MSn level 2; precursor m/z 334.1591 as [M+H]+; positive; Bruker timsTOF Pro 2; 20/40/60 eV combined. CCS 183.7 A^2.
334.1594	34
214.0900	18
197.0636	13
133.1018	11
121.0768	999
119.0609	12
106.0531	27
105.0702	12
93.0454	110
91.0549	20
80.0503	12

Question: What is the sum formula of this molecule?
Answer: C17H23N3O2S
Question: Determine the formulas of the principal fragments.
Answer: 121.0768 C7H9N2+; 93.0454 C5H5N2+
Question: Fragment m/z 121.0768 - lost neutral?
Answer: C10H15NO2S
Question: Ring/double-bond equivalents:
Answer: 8
Question: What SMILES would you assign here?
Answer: CCC(C)c1ccc(S(=O)(=O)NC(C)c2nccnc2C)cc1
Question: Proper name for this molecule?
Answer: 4-(butan-2-yl)-N-[(1S)-1-(3-methylpyrazin-2-yl)ethyl]benzene-1-sulfonamide
